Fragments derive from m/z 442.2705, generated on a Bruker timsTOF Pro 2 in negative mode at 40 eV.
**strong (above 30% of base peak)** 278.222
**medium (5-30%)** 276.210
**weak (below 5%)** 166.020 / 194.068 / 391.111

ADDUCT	[M+HCOO]-
FORMULA	C24H35N3O2
SMILES	CC(NC(=O)C1CCCN1C(=O)Cc1ccccc1)C1CCCN(C2CCC2)C1
